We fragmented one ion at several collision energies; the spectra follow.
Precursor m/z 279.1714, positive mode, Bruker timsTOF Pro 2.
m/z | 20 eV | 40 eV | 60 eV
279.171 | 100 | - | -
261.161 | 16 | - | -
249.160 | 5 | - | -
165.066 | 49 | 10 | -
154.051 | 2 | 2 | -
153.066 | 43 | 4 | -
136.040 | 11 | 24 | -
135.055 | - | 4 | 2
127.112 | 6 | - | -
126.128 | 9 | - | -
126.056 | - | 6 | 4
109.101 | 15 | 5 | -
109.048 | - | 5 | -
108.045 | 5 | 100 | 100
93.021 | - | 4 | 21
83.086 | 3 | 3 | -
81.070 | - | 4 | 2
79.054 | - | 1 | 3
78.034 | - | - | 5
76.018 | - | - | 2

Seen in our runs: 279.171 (C15H23N2O3+) tops the low-energy scan, 108.045 (C6H6NO+) tops the high-energy scan.
{"adduct": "[M+H]+", "formula": "C15H22N2O3", "smiles": "COc1ccnc(C(=O)NCC2CCOC2C(C)C)c1"}
